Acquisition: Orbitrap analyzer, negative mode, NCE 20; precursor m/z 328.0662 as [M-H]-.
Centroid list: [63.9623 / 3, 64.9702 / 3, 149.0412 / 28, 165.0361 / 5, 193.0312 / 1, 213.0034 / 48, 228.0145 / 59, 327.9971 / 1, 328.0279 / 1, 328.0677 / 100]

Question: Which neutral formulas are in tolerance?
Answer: C18H11N5S (-0.1 ppm), C9H15Cl2F2N7 (+0.2 ppm), C14H16FNO5S (+0.5 ppm), C17H13ClFN3O (+1.1 ppm); 34 CHNOPSFCl formulas within 5 ppm
Question: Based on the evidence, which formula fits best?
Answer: C14H16FNO5S
Question: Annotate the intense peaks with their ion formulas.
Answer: 228.0145 C9H7FNO3S-; 213.0034 C9H6FO3S-; 149.0412 C9H6FO-
Question: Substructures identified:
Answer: carboxylic acid, sulfonamide, benzene ring, furan, aryl fluoride
Question: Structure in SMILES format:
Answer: Cc1c(S(=O)(=O)NC(C(=O)O)C(C)C)oc2ccc(F)cc12
